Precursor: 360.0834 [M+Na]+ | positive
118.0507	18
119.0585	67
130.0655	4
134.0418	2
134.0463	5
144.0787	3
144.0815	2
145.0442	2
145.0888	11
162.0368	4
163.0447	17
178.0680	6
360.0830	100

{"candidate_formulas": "C12H18ClF2N5S (+0.7 ppm), C10H20ClF3N3O2P (+2.4 ppm), C15H19N3O2S2 (+6.9 ppm), C9H22ClF2N5S2 (-9.3 ppm), C9H13F6N5O2 (-9.4 ppm); 82 CHNOPSFCl formulas within 10 ppm", "formula": "C15H19N3O2S2", "fragments": "163.0447 C9H9NS+, 119.0585 C5H8N2Na+, 118.0507 C5H7N2Na+", "rdbe": "8", "smiles": "Cc1nc(S(=O)(=O)N2c3ccccc3SC(C)C2C)cn1C", "instrument": "Bruker timsTOF Pro 2", "collision_energy": "stepped 20/40/60 eV", "ccs": "176.1"}
